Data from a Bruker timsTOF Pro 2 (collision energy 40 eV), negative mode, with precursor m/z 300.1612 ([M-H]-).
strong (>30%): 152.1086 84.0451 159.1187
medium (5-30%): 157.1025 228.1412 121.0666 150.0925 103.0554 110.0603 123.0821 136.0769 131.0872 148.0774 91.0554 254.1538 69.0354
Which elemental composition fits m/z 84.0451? C4H6NO-
What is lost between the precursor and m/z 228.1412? C3H4O2
Provide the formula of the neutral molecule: C18H23NO3
Anyone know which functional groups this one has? carboxylic acid; amide; benzene ring; piperidine
Propose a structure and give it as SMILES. O=C(O)CC(c1ccccc1)C1CCN(C(=O)C2CC2)CC1
